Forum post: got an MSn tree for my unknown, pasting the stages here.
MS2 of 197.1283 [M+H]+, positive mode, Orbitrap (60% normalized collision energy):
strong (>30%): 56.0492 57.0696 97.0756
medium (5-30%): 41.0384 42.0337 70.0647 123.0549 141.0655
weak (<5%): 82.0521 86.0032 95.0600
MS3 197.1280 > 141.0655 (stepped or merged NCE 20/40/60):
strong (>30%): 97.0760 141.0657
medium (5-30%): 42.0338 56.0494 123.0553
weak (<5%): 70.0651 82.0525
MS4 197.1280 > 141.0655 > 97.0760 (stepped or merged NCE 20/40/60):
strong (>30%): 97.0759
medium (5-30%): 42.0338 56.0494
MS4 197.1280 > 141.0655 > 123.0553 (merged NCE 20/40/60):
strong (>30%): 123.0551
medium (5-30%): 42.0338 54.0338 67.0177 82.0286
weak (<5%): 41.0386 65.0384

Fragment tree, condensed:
C10H17N2O2+ -(C4H8)-> C6H9N2O2+ -(CO2)-> C5H9N2+
C10H17N2O2+ -(C4H8)-> C6H9N2O2+ -(H2O)-> C6H7N2O+
{"formula": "C10H16N2O2", "smiles": "Cc1nn(C(C)(C)C)c(C)c1C(=O)O", "name": "1-tert-butyl-3,5-dimethyl-1H-pyrazole-4-carboxylic acid"}
